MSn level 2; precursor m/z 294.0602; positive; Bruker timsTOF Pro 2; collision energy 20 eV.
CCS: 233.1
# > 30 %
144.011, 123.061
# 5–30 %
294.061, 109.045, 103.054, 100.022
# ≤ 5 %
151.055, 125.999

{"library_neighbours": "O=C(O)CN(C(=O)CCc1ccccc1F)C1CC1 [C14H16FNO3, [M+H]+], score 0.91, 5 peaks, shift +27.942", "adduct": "[M+H]+", "neutral_mass": "293.0522", "formula": "C14H12FNO3S", "smiles": "O=C(CCc1ccc(F)cc1)Nc1cc(C(=O)O)cs1"}
